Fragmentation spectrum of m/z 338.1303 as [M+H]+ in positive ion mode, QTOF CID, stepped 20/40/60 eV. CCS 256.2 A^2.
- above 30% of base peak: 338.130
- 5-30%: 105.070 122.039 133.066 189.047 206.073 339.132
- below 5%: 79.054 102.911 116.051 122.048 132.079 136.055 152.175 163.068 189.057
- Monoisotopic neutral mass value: 337.1227
- Precursor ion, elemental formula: C19H17FN3O2+
- Which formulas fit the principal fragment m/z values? 206.073 C10H9FN3O+; 189.047 C10H6FN2O+; 132.079 C9H10N+; 105.070 C8H9+; 79.054 C6H7+
- Formula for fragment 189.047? C10H6FN2O+
- m/z 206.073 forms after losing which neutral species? C9H8O
- What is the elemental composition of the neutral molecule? C19H16FN3O2
- Degrees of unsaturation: 13
- Functional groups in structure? amide, alcohol, benzene ring, pyrazole, aryl fluoride
- 2D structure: O=C(NC1c2ccccc2CC1O)c1c[nH]nc1-c1ccccc1F
